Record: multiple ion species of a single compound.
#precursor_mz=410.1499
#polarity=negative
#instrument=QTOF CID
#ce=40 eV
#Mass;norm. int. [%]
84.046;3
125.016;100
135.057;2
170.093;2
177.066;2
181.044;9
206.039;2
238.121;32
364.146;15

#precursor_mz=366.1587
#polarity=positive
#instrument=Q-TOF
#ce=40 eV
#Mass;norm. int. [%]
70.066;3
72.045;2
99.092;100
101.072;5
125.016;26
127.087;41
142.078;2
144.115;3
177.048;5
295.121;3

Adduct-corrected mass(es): 365.1517 from 410.1499 as [M+HCOO]-, 365.1514 from 366.1587 as [M+H]+.
Molecular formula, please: C18H24ClN3O3. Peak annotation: from the [M+HCOO]- precursor, 364.146 C18H23ClN3O3-; 238.121 C11H16N3O3-; 181.044 C10H10ClO-; 125.016 C7H6Cl-. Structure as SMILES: C(=O)(CN1CCN(C)C(=O)C1)NC1(Cc2ccc(Cl)cc2)CCOC1.
